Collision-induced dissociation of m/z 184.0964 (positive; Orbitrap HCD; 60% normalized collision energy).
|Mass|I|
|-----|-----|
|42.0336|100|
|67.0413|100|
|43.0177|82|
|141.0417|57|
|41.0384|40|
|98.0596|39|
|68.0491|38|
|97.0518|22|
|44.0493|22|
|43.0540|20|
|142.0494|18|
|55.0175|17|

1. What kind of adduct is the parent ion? [M+H]+
2. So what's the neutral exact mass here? 183.0895
3. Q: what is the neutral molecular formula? C9H13NO3
4. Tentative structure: n1c(CC(C)C)oc(C(=O)O)c1C
